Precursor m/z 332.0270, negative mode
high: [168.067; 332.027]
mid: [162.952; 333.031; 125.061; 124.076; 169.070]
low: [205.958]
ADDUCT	[M-H]-
CANDIDATE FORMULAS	C14H14Cl2FNO3 (+2.4 ppm), C19H9FNO2P (-3.7 ppm), C11H10F2N3O5P (+5.0 ppm), C7H8ClF4N7O2 (-6.4 ppm); 91 CHNOPSFCl formulas within 10 ppm
FORMULA	C14H14Cl2FNO3
FRAGMENTS	168.067 C8H10NO3-; 162.952 C6H2Cl2F-; 125.061 C7H9O2-; 124.076 C7H10NO-
SMILES	O=C(NC1CCC(C(=O)O)CC1)c1cc(F)c(Cl)cc1Cl
INSTRUMENT	Bruker timsTOF Pro 2
COLLISION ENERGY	20/40/60 eV combined
CCS	182.6
